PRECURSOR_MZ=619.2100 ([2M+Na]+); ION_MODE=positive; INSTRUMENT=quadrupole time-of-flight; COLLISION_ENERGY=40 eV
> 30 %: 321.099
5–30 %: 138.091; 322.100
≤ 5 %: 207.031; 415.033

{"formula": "C12H18N4O3S", "fragments": "321.099 C12H18N4NaO3S+; 138.091 C8H12NO+", "smiles": "Cn1cc(S(=O)(=O)NC2CCC(=O)NC23CCC3)cn1"}
